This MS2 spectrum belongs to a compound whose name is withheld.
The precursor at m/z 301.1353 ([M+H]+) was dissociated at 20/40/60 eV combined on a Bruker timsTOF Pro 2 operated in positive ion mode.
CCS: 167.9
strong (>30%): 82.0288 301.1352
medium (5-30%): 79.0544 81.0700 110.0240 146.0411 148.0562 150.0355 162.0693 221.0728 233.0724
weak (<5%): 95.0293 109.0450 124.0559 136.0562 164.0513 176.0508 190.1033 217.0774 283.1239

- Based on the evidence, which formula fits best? C17H17FN2O2
- What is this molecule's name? 4'-fluoro-1'-(3-methyl-1,2-oxazole-5-carbonyl)-1',2'-dihydrospiro[cyclopentane-1,3'-indole]
- Deduced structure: C1CCCC12CN(C(=O)c1cc(C)no1)c1cccc(F)c12
